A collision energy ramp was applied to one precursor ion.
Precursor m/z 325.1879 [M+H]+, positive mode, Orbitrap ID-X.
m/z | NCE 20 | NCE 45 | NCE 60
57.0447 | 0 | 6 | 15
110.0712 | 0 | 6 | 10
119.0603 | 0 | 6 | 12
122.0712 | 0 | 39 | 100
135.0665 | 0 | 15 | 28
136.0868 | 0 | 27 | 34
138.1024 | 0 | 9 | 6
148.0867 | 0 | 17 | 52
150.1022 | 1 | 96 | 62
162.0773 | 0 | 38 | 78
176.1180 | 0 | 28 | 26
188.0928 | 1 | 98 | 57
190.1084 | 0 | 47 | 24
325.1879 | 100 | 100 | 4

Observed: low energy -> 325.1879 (C16H21N8+) base peak; high energy -> 122.0712 (C6H8N3+) base peak.
Fragments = 190.1084 C9H12N5+, 188.0928 C9H10N5+, 176.1180 C10H14N3+, 162.0773 C7H8N5+, 150.1022 C8H12N3+, 148.0867 C8H10N3+, 136.0868 C7H10N3+, 135.0665 C6H7N4+
Formula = C16H20N8
Smiles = Cc1ccnc(N2CCCN(c3ccc4nnc(C)n4n3)CC2)n1
